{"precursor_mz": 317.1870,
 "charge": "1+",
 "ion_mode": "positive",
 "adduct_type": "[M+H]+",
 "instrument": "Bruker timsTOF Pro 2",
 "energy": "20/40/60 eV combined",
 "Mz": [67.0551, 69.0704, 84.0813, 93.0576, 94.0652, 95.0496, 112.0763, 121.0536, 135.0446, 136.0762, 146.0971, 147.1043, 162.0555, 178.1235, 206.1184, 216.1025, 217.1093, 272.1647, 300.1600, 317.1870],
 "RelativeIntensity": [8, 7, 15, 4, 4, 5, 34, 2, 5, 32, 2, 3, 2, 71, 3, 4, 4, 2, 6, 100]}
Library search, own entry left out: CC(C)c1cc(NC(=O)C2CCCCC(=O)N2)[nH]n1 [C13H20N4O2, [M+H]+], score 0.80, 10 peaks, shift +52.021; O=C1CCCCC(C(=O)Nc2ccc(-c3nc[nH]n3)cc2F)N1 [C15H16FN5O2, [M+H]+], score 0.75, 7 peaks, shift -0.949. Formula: C18H24N2O3. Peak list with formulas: 178.1235 C11H16NO+; 136.0762 C8H10NO+; 112.0763 C6H10NO+. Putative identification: 7-(7-methoxy-2,3,4,5-tetrahydro-1H-1-benzazepine-1-carbonyl)azepan-2-one. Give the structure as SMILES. COc1ccc2c(c1)CCCCN2C(=O)C1CCCCC(=O)N1.
